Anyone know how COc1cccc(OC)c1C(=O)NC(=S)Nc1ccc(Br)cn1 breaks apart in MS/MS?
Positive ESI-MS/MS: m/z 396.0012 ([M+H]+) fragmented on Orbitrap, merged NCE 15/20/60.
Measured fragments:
122.0362 (4, C7H6O2+), 150.0311 (11, C8H6O3+), 165.0545 (100, C9H9O3+), 168.0417 (8), 182.0811 (4, C9H12NO3+), 214.9273 (5, C6H4BrN2S+)
